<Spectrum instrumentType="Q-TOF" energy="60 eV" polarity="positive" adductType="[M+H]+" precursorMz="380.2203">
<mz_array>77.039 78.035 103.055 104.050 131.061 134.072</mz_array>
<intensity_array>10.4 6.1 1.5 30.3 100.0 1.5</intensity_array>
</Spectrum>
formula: C20H25N7O
smiles: CNC(=O)c1nc(C)c(C)c(N2CCC(NCc3cccn4nccc34)C2)n1
